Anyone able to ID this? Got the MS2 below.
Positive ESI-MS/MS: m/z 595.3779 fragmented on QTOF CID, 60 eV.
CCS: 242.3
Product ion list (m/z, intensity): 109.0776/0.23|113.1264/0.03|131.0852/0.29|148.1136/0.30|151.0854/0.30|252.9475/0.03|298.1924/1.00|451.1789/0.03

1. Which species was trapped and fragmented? [2M+H]+
2. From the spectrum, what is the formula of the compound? C18H23N3O
3. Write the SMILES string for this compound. Cc1n[nH]c(C)c1CCC(=O)N1CCc2ccccc2C1C
4. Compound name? 3-(3,5-dimethyl-1H-pyrazol-4-yl)-1-(1-methyl-1,2,3,4-tetrahydroisoquinolin-2-yl)propan-1-one
